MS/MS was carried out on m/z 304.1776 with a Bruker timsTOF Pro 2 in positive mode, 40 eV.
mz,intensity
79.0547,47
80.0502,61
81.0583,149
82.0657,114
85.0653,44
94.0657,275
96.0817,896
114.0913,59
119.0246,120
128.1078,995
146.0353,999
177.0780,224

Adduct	[M+H]+
Neutral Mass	303.1695
Precursor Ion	C15H22N5O2+
Fragments	177.0780 C8H9N4O+; 146.0353 C7H4N3O+; 128.1078 C7H14NO+; 96.0817 C6H10N+; 94.0657 C6H8N+; 82.0657 C5H8N+; 81.0583 C5H7N+; 80.0502 C5H6N+
Formula	C15H21N5O2
Rdbe	8
Groups	amide; methoxy; tertiary amine; pyridine; pyrrolidine
Smiles	COC1CC(CN(C)C(=O)c2ccc3nncn3c2)N(C)C1
Name	N-{[(2S,4S)-4-methoxy-1-methylpyrrolidin-2-yl]methyl}-N-methyl-[1,2,4]triazolo[4,3-a]pyridine-6-carboxamide
